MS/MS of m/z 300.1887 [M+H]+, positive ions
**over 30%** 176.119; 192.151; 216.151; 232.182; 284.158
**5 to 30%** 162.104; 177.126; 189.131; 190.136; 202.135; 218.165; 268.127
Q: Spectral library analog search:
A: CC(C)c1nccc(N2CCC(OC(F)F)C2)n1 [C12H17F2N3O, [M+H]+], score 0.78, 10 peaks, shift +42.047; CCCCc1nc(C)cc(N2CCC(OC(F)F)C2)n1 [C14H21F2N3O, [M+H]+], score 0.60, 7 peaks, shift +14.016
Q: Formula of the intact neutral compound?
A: C15H23F2N3O
Q: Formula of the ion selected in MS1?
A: C15H24F2N3O+
Q: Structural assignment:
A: CC(C)c1cc(N2CCC(OC(F)F)C2)nc(C(C)C)n1
Q: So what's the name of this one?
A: 4-[(3S)-3-(difluoromethoxy)pyrrolidin-1-yl]-2,6-bis(propan-2-yl)pyrimidine
Q: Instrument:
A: Bruker timsTOF Pro 2
Q: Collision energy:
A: 60 eV
Q: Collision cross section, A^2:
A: 173.6
